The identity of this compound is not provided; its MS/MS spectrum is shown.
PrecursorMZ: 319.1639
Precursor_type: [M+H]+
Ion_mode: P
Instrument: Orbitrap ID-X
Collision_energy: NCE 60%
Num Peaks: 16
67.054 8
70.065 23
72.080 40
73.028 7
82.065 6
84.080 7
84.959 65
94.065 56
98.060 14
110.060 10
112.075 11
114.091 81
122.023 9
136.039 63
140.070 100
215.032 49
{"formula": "C17H22N2O4", "smiles": "CCCOc1ccccc1N1C(=O)CC(N2CCOCC2)C1=O"}
